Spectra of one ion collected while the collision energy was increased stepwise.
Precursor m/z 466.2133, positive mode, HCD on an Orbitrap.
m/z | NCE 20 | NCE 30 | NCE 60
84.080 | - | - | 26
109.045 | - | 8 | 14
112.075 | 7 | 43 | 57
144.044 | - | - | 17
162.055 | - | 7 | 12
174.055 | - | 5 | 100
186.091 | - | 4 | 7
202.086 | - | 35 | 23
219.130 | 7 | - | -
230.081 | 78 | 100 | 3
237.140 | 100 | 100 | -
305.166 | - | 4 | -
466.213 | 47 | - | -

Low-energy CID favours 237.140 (C13H18FN2O+), whereas high-energy CID favours 174.055 (C10H8NO2+).
adduct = [M+H]+
fragments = 237.140 C13H18FN2O+, 230.081 C13H12NO3+, 202.086 C12H12NO2+, 174.055 C10H8NO2+, 162.055 C9H8NO2+, 144.044 C9H6NO+, 112.075 C6H10NO+, 109.045 C7H6F+
formula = C26H28FN3O4
smiles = Cc1ccc2c(c1)C(=O)N(CCCC(=O)N1CCC(C(=O)NCc3ccc(F)cc3)CC1)C2=O
